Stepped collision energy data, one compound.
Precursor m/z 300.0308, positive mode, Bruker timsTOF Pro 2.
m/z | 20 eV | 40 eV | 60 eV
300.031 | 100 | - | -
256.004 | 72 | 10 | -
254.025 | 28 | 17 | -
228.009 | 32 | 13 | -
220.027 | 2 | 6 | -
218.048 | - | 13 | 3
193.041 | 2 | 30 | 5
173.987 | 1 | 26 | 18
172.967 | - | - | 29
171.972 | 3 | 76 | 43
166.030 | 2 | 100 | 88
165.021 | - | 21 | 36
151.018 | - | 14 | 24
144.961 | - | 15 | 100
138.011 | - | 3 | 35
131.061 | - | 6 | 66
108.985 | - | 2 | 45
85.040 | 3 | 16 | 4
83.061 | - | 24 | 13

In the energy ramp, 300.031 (C12H12Cl2N3O2+) starts as the base peak and 144.961 (C6H3Cl2+) ends as it.
ADDUCT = [M+H]+
FORMULA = C12H11Cl2N3O2
SMILES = N(C(=O)C(C)O)c1cnn(-c2ccc(Cl)cc2Cl)c1
